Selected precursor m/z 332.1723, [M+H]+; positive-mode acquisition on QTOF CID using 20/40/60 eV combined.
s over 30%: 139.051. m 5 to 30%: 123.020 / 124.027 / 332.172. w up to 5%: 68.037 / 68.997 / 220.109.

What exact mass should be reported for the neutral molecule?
331.1644
Precursor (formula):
C16H22N5O3+
Annotate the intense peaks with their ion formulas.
220.109 C11H14N3O2+; 139.051 C6H7N2O2+; 123.020 C5H3N2O2+
Deduce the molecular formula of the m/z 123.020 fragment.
C5H3N2O2+
Neutral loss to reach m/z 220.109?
C5H8N2O
So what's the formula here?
C16H21N5O3
Ring/double-bond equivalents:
9
Functional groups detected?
amide, methoxy, pyrrolidine, pyrazole
Structure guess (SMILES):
c1(C23CCCC2CN(C(=O)c2cnn(C)c2OC)C3)nc(C)no1
